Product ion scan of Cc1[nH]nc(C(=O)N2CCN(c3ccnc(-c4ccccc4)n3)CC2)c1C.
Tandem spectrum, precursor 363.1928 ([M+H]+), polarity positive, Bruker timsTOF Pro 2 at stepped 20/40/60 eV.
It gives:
- intense (over 30%): 123.056 [C6H7N2O+], 241.146 [C14H17N4+], 363.194 [C20H23N6O+]
- moderate (5 to 30%): 192.114 [C10H14N3O+], 198.103 [C12H12N3+]
- faint (up to 5%): 155.061 [C10H7N2+], 157.077 [C10H9N2+], 171.093
